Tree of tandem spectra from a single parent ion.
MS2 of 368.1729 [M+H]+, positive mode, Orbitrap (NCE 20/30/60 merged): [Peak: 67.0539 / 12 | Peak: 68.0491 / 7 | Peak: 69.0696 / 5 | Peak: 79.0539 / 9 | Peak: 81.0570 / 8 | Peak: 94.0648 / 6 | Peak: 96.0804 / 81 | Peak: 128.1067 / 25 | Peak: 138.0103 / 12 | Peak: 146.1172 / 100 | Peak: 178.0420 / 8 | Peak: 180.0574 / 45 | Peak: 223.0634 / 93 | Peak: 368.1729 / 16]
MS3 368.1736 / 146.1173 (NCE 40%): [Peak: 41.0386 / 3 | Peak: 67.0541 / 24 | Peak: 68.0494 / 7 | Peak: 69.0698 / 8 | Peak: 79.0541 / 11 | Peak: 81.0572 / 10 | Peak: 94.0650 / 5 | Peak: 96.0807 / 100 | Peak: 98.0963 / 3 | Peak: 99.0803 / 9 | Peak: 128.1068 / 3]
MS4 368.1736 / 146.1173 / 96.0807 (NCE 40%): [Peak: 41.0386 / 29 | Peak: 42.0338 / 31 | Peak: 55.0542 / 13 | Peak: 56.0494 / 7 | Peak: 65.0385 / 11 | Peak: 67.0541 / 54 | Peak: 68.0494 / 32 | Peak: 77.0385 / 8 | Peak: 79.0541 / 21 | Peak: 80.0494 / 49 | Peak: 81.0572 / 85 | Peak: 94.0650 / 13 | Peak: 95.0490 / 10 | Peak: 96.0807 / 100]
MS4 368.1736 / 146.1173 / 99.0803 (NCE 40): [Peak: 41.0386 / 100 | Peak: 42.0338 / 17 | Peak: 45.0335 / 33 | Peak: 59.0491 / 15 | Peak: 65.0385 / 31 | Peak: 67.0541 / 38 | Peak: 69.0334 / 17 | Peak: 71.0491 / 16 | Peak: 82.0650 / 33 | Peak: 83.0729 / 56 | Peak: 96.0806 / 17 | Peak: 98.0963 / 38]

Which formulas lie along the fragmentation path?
C18H27ClN3O3+, minus C11H11ClN2O gives C7H16NO2+, minus CH6O2 gives C6H10N+
C18H27ClN3O3+, minus C11H11ClN2O gives C7H16NO2+, minus CH5NO gives C6H11O+
1. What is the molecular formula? C18H26ClN3O3
2. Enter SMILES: c1(Cl)cccc(N2CCC(NC(=O)N3CCC(O)(COC)CC3)C2)c1
